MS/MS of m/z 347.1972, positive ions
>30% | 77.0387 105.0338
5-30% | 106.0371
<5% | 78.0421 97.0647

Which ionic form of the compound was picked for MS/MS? [M+H]+. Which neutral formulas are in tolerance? C19H26N2O4 (+1.9 ppm), C18H29F2O2P (+7.5 ppm), C16H27F5O2 (-9.2 ppm); 38 CHNOPSFCl formulas within 10 ppm. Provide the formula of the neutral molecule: C19H26N2O4. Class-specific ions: 105.0338 = benzoyl; 77.0387 = phenyl. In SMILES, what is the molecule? O=C(NC1(CO)CCOCC1)C1CCCN(C(=O)c2ccccc2)C1. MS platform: Bruker timsTOF Pro 2. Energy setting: 60 eV. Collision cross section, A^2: 183.2.
